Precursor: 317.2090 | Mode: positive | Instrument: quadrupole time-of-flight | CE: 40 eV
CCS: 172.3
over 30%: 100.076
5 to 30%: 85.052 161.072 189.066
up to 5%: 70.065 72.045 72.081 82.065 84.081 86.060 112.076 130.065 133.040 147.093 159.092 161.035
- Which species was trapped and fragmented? [M+H]+
- Which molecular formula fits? C16H24N6O
- What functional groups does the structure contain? secondary amine; tertiary amine; benzene ring; morpholine
- SMILES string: Cc1cccc(C)c1-n1nnnc1CNCC1CN(C)CCO1
